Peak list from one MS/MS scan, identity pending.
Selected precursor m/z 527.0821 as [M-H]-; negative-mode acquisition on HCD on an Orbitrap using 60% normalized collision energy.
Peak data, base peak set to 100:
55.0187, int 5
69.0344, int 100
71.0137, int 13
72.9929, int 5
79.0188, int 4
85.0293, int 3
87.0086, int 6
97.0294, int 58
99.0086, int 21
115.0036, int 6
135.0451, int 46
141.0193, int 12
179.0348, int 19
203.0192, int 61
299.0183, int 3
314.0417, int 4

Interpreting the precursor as [M-H]- gives M = 527.0821 + 1.0073, i.e. 528.0894 Da.
Against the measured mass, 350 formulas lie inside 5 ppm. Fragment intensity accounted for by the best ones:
C19H21N4O12P 0.0 ppm, 100%
C20H20F4O12 +0.5 ppm, 100%
C25H20O13 -1.9 ppm, 98%
Equal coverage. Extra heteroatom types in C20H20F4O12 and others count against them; C25H20O13 stands (-1.9 ppm, RDBE 16).
How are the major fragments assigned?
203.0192 C7H7O7-, loss of C18H12O6
179.0348 C9H7O4-, loss of C16H12O9; caffeate
141.0193 C6H5O4-, loss of C19H14O9
135.0451 C8H7O2-, loss of C17H12O11
99.0086 C4H3O3-, loss of C21H16O10
97.0294 C5H5O2-, loss of C20H14O11
71.0137 C3H3O2-, loss of C22H16O11
Bond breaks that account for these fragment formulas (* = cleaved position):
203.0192 *OC1C=C(C(=O)O)OC(C(=O)O)C1O*
Has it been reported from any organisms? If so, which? Ipomoea batatas
Identified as (2S,3R,4R)-3,4-bis[[(E)-3-(3,4-dihydroxyphenyl)prop-2-enoyl]oxy]-3,4-dihydro-2H-pyran-2,6-dicarboxylic acid (C25H20O13); SMILES: O=C(C=Cc1ccc(O)c(O)c1)OC1C=C(C(=O)O)OC(C(=O)O)C1OC(=O)C=Cc1ccc(O)c(O)c1
